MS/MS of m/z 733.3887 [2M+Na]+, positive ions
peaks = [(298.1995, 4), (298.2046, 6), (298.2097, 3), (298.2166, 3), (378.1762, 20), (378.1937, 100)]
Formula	C19H25N5O2
Precursor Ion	C38H50N10NaO4+
Fragments	298.2046 C17H24N5+
Smiles	Cc1[nH]ccc1C(=O)NCC1CCC(=O)N(C2CC2)C1c1nccn1C
Instrument	Bruker timsTOF Pro 2
Collision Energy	40 eV
Ccs	271.9
